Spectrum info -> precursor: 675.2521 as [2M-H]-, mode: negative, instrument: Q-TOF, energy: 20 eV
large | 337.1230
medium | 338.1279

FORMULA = C16H22N2O4S
FRAGMENTS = 337.1230 C16H21N2O4S-
RDBE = 7
